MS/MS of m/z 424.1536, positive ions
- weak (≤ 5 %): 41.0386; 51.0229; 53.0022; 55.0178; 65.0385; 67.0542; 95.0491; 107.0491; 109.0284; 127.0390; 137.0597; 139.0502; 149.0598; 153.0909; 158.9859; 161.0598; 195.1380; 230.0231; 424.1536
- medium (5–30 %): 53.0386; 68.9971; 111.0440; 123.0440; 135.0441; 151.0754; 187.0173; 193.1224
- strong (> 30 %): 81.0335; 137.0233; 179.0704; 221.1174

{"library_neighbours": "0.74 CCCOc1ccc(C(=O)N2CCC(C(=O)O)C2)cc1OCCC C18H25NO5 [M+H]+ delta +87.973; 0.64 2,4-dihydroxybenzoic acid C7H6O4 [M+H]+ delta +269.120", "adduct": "[M+H]+", "formula": "C19H25N3O6S", "fragments": "221.1174 C13H17O3+, 193.1224 C12H17O2+, 187.0173 C6H7N2O3S+, 179.0704 C10H11O3+, 151.0754 C9H11O2+", "smiles": "CCCOc1ccc(C(=O)NS(=O)(=O)c2cnn3c2OCCC3)c(OCCC)c1", "instrument": "Orbitrap ID-X, MSn scans merged into one pseudo-MS2", "collision_energy": "stepped or merged NCE 15/20/40/60"}
